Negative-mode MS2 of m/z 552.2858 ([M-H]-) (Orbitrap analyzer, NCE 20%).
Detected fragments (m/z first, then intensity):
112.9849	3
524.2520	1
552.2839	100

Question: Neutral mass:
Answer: 553.2934
Question: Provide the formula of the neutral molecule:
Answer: C31H43ClF3NO2
Question: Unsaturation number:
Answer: 9
Question: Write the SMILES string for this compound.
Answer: CCCCCCCCCCCCCCCc1cccc(OCC)c1C(=O)Nc1ccc(Cl)c(C(F)(F)F)c1
Question: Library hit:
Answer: CTPB
